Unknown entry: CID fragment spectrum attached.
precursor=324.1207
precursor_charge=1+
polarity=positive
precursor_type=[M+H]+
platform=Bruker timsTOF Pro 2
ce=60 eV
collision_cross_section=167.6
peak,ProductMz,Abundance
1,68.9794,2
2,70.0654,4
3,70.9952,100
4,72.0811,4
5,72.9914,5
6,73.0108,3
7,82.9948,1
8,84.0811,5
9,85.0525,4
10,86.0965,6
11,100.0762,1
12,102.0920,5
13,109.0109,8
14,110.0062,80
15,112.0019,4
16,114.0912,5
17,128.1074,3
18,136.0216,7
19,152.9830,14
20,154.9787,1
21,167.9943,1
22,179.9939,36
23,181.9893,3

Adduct [M+H]+ -> M = 324.1207 - 1.0073 = 323.1134 Da
54 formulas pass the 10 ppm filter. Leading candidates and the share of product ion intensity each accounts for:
C15H21N3OS2 +2.5 ppm, 96%
C13H23FNO3PS +4.3 ppm, 79%
C12H19F2N3O3S +5.9 ppm, 79%
C17H19F2NOS -6.6 ppm, 79%
C17H22ClNOS +7.3 ppm, 79%
Highest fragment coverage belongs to C15H21N3OS2, which deviates by +2.5 ppm and has RDBE 7.
The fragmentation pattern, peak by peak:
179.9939 C8H6NS2+, loss of C7H16N2O
136.0216 C7H6NS+, loss of C8H16N2OS
114.0912 C6H12NO+, loss of C9H10N2S2
110.0062 C5H4NS+, loss of C10H18N2OS
102.0920 C5H12NO+, loss of C10H10N2S2
86.0965 C5H12N+, loss of C10H10N2OS2
85.0525 C4H7NO+, loss of C11H15N2S2
84.0811 C5H10N+, loss of C10H12N2OS2
72.0811 C4H10N+, loss of C11H12N2OS2
Each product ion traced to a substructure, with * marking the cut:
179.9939 *Cc1csc(-c2cccs2)n1
114.0912 *C1CN(CC)CCO1
102.0920 *CN(CC)CCO*
86.0965 *CCN(C*)CC
Top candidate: [(4-ethylmorpholin-2-yl)methyl]({[2-(thiophen-2-yl)-1,3-thiazol-4-yl]methyl})amine, C15H21N3OS2, SMILES CCN1CCOC(CNCc2csc(-c3cccs3)n2)C1
